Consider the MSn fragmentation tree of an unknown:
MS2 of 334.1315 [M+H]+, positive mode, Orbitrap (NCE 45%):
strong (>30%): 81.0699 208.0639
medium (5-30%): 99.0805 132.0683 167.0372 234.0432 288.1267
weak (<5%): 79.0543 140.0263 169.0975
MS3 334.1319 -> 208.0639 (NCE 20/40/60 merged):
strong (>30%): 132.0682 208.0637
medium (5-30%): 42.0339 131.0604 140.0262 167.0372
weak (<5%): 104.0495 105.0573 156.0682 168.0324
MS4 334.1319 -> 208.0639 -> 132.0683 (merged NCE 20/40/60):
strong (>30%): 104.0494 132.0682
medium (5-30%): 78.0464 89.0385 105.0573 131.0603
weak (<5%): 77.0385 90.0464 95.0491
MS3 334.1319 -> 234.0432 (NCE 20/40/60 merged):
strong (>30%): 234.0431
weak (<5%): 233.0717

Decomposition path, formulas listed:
C17H21ClN3O2+ -(C7H10O2)-> C10H11ClN3+
C17H21ClN3O2+ -(C6H12O)-> C11H9ClN3O+
formula	C17H20ClN3O2
name	N-[1-(4-chlorophenyl)-3-methyl-1H-pyrazol-5-yl]-5,5-dimethyloxolane-2-carboxamide
smiles	Cc1cc(NC(=O)C2CCC(C)(C)O2)n(-c2ccc(Cl)cc2)n1
